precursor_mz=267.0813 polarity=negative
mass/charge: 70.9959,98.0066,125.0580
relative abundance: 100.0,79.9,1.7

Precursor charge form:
[M-H]-
Candidate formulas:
C12H16N2O3S (+1.5 ppm), C7H11F3N6O2 (-3.7 ppm), C8H15F2N4O2P (-5.6 ppm); 29 CHNOPSFCl formulas within 10 ppm
Formula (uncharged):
C12H16N2O3S
Which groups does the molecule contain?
carboxylic acid; amide; thiazole
What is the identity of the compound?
1-(4-methyl-1,3-thiazole-5-amido)cyclohexane-1-carboxylic acid
Structure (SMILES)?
Cc1ncsc1C(=O)NC1(C(=O)O)CCCCC1
Instrument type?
Bruker timsTOF Pro 2
Which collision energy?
40 eV
Collision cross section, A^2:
228.9
